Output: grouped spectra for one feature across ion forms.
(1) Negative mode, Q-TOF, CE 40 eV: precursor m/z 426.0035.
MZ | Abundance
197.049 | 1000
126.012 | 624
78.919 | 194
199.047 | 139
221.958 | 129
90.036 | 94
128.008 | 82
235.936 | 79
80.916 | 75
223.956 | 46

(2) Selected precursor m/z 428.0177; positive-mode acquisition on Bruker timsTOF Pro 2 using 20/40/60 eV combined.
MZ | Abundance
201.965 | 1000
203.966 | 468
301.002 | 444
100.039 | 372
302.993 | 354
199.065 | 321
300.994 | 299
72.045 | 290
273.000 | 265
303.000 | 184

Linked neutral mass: 427.0108 from 426.0035 as [M-H]-; 427.0104 from 428.0177 as [M+H]+
formula: C17H16BrClFN3O2
fragments: from the [M+H]+ precursor, 201.965 C7H6BrFN+, 100.039 C4H6NO2+, 72.045 C3H6NO+
smiles: CN(CC(=O)Nc1ccccc1Cl)C(=O)CNc1ccc(Br)cc1F
